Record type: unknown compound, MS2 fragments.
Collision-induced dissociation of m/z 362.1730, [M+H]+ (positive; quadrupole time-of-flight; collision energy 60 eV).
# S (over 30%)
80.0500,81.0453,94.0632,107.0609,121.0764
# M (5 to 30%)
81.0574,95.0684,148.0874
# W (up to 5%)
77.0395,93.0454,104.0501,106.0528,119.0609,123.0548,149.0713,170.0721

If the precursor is [M+H]+, then M = 362.1730 - 1.0073 = 361.1657 Da.
61 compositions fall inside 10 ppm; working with C19H19N7O (+1.7 ppm; RDBE 14).
Which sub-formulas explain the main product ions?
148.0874 C8H10N3+, loss of C11H10N4O
121.0764 C7H9N2+, loss of C12H11N5O
107.0609 C6H7N2+, loss of C13H13N5O
104.0501 C7H6N+, loss of C12H14N6O
93.0454 C5H5N2+, loss of C14H15N5O
81.0453 C4H5N2+, loss of C15H15N5O
80.0500 C5H6N+, loss of C14H14N6O
77.0395 C6H5+, loss of C13H15N7O; phenyl
Here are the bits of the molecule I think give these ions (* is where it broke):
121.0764 *C1CC1c1cncn1C
93.0454 *C(*)c1cncn1C
81.0453 *c1cncn1C
77.0395 *c1ccccc1
Confirmed: Cn1cncc1C1CC1C(=O)Nc1n[nH]c2c1c(-c1ccccc1)nn2C (C19H19N7O).
